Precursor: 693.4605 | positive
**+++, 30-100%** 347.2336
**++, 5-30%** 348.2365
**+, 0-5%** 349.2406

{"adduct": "[2M+H]+", "formula": "C20H30N2O3", "instrument": "Bruker timsTOF Pro 2", "collision_energy": "20 eV", "ccs": "268.6"}
